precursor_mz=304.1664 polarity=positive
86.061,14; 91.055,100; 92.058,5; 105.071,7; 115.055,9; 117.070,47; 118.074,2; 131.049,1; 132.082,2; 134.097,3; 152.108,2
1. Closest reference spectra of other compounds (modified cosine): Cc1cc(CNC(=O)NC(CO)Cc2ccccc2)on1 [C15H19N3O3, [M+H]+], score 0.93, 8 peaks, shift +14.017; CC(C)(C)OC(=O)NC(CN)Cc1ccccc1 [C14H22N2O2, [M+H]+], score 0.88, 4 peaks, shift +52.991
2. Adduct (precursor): [M+H]+
3. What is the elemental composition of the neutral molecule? C16H21N3O3
4. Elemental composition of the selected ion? C16H22N3O3+
5. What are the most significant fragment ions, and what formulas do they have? 117.070 C9H9+, 91.055 C7H7+, 86.061 C4H8NO+
6. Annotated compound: 3-(5-ethyl-3-methyl-1,2-oxazol-4-yl)-1-[(2S)-1-hydroxy-3-phenylpropan-2-yl]urea
7. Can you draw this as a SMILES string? c1(CC)onc(C)c1NC(=O)NC(CO)Cc1ccccc1
8. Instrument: Bruker timsTOF Pro 2
9. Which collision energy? 40 eV
10. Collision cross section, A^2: 166.4
